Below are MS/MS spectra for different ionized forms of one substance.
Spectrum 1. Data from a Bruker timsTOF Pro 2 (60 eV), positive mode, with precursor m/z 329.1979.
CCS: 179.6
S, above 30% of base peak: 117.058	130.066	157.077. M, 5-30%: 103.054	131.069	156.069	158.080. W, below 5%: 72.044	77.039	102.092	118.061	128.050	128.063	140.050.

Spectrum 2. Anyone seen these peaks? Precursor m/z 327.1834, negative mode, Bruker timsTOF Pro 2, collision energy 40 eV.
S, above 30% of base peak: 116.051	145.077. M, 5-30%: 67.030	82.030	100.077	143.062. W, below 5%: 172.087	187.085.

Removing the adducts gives 328.1906 from 329.1979 as [M+H]+; 328.1907 from 327.1834 as [M-H]-.
Formula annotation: C18H24N4O2. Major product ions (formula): from the [M-H]- precursor, 145.077 C9H9N2-; 143.062 C9H7N2-; 116.051 C8H6N-; 100.077 C5H10NO-; 82.030 C4H4NO-. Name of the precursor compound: 2,2-dimethyl-N-[2-({[2-(1H-pyrazol-1-yl)phenyl]methyl}carbamoyl)ethyl]propanamide. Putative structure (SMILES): CC(C)(C)C(=O)NCCC(=O)NCc1ccccc1-n1cccn1.
